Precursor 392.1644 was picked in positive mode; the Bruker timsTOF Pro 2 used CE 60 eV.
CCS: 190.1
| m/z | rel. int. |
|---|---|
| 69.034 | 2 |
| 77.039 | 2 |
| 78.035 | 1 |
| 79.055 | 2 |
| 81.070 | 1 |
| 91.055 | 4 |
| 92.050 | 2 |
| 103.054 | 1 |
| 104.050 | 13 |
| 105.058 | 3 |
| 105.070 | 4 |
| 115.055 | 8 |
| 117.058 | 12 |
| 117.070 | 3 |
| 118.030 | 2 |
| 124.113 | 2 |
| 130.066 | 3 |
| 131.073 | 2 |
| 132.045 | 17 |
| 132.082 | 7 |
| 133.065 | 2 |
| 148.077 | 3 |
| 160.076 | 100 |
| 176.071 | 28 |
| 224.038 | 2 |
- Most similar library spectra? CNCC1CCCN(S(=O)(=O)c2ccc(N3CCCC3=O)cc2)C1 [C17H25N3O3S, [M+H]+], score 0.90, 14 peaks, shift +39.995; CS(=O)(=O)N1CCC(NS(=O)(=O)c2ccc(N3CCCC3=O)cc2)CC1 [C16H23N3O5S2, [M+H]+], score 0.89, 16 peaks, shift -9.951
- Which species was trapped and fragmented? [M+H]+
- Formula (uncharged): C19H25N3O4S
- Identify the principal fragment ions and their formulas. 160.076 C10H10NO+; 132.045 C8H6NO+; 104.050 C7H6N+
- Compute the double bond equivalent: 9
- Best-matching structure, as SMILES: C1C2CCCCC2N(S(=O)(=O)c2ccc(N3CCCC3=O)cc2)C1C(N)=O
